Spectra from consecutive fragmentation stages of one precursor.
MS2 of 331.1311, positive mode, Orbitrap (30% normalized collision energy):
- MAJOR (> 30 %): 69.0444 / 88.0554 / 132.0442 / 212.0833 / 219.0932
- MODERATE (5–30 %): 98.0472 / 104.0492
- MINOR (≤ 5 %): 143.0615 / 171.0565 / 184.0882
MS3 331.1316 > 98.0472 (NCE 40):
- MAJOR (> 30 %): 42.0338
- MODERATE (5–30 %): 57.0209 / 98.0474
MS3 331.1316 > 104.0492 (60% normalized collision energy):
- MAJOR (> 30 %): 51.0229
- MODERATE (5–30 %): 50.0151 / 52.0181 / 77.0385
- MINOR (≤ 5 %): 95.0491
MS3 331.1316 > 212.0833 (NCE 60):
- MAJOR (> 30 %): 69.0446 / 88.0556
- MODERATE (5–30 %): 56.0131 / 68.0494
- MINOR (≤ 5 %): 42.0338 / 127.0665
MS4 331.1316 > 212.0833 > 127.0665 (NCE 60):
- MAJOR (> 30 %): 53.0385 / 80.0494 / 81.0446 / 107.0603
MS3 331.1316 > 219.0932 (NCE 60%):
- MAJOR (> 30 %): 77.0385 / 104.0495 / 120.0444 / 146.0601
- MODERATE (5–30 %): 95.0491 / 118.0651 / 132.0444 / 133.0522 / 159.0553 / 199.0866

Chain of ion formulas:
C15H16FN6O2+ -(C11H10FN4O)-> C4H6N2O+
C15H16FN6O2+ -(C6H5N3)-> C9H11FN3O2+ -(C3H3NO2)-> C6H8FN2+
Which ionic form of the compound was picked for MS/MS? [M+H]+. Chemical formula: C15H15FN6O2. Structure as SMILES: Cc1noc(C2CC(F)CN2C(=O)Cn2nnc3ccccc32)n1.
